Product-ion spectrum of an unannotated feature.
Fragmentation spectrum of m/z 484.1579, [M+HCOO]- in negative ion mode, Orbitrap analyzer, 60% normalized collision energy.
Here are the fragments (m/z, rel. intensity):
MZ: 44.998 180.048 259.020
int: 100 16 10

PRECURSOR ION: C21H30N3O6S2-
FORMULA: C20H29N3O4S2
NAME: N-CYCLOPENTYL-1-{[4-(PYRROLIDINE-1-CARBONYL)THIOPHEN-2-YL]SULFONYL}PIPERIDINE-4-CARBOXAMIDE
SMILES: O=C(NC1CCCC1)C1CCN(S(=O)(=O)c2cc(C(=O)N3CCCC3)cs2)CC1
